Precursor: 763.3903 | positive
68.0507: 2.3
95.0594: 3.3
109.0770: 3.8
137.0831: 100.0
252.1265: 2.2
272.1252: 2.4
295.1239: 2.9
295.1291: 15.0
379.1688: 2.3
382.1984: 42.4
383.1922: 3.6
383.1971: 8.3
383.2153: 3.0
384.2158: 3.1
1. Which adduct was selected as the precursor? [2M+H]+
2. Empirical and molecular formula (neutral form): C19H23N7O2
3. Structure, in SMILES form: CN1Cc2nncn2CC1c1nc(-c2ccc(CN3CCOCC3)cc2)no1
4. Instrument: Bruker timsTOF Pro 2
5. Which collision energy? 60 eV
6. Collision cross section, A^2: 268.0
